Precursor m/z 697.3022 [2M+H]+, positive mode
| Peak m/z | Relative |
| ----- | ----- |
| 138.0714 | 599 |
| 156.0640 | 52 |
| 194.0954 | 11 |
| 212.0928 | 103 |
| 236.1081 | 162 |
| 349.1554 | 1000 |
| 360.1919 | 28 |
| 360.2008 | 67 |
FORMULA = C18H21FN2O4
FRAGMENTS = 349.1554 C18H22FN2O4+, 236.1081 C13H15FNO2+, 156.0640 C7H10NO3+, 138.0714 C8H9FN+
GROUPS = carboxylic acid; amide; lactam; benzene ring; piperidine; aryl fluoride
SMILES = CN1C(=O)CC(C(=O)N2CCC(C(=O)O)CC2)C1c1ccc(F)cc1
INSTRUMENT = Bruker timsTOF Pro 2
COLLISION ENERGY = 40 eV
CCS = 259.7
